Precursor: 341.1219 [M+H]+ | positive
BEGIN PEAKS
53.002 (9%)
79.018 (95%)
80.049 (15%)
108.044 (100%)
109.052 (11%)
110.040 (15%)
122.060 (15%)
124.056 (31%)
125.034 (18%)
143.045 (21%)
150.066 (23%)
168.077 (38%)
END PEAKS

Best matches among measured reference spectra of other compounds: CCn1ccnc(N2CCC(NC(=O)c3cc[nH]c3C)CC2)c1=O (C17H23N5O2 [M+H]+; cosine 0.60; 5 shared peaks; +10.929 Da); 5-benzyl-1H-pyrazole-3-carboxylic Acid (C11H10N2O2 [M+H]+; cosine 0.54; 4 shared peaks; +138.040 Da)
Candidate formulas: C15H15F3N4O2 (-0.3 ppm), C13H20N6OS2 (+1.8 ppm), C18H17FN4S (-3.4 ppm), C8H12F4N10O (+4.3 ppm); 39 CHNOPSFCl formulas within 5 ppm
Formula: C15H15F3N4O2
Which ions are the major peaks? 150.066 C7H8N3O+; 108.044 C6H6NO+; 79.018 C5H3O+
Can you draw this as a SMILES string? O=C(CCc1ccc(=O)[nH]c1)N1CCn2nc(C(F)(F)F)cc2C1
Instrument: Orbitrap ID-X
Collision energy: NCE 60
